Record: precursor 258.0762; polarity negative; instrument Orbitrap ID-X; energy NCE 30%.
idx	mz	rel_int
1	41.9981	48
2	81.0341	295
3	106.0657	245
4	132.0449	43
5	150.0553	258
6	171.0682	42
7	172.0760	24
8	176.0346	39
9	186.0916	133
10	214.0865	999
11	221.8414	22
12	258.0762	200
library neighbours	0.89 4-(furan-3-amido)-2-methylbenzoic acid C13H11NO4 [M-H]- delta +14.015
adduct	[M-H]-
neutral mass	259.0845
candidate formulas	C5H12F3N7S (+3.0 ppm), C14H13NO4 (-3.8 ppm), C6H15ClFN5O3 (-4.9 ppm); 11 CHNOPSFCl formulas within 5 ppm
formula	C14H13NO4
diagnostic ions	41.9981 = cyanate
rdbe	9
smiles	c1(C)occc1C(=O)Nc1ccc(C(=O)O)c(C)c1
